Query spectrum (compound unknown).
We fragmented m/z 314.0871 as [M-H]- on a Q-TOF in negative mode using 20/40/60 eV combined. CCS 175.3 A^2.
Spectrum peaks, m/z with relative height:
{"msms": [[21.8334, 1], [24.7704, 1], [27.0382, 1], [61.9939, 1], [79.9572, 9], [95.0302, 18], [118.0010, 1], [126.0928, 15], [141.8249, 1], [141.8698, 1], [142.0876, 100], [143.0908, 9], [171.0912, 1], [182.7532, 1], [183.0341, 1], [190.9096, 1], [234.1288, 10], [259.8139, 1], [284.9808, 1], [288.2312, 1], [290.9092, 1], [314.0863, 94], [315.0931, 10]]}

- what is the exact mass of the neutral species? 315.0941
- Looking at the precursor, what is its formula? C14H17FNO4S-
- Elemental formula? C14H18FNO4S
- Annotated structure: O=C(O)C1CCC(NS(=O)(=O)Cc2cccc(F)c2)CC1
